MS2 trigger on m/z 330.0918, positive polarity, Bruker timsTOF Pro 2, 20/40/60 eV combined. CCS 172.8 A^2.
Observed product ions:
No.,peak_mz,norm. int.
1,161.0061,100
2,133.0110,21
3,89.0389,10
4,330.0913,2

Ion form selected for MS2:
[M+H]+
Which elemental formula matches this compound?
C16H15N3O3S
SMILES:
Cc1noc(C2CC(O)CN2C(=O)c2csc3ccccc23)n1
